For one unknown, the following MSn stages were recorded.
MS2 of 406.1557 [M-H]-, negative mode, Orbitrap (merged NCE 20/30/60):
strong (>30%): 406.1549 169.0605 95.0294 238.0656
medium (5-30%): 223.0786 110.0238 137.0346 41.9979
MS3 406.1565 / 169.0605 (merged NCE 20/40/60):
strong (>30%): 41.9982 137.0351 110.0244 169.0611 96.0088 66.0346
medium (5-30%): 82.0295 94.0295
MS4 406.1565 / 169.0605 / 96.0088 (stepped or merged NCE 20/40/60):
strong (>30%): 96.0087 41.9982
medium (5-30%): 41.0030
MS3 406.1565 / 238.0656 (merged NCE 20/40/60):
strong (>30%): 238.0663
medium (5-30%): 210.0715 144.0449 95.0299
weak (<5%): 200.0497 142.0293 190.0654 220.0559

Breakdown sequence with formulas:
C23H21FN3O3-, minus C16H12FN gives C7H9N2O3-, minus C3H7NO gives C4H2NO2-
- Elemental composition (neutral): C23H22FN3O3
- SMILES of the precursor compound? COc1cc(CCC(=O)NCC(c2ccc(F)cc2)c2c[nH]c3ccccc23)on1
